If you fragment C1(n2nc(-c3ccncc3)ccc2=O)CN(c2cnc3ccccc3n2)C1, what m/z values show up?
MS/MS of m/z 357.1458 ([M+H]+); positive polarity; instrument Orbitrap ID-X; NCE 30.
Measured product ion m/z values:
low (below 5%): 157.0759 / 174.0662
mid (5-30%): 200.0817 / 212.0819 / 357.1453
high (above 30% of base peak): 184.0868
